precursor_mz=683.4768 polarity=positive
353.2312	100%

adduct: [2M+Na]+
formula: C19H30N4O
fragments: 353.2312 C19H30N4NaO+
instrument: Bruker timsTOF Pro 2
collision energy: 40 eV
ccs: 277.6
